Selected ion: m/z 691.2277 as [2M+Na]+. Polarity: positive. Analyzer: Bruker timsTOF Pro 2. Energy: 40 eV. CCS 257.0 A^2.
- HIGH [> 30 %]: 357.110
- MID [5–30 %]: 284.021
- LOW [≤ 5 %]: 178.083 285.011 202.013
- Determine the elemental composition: C16H19ClN4O2
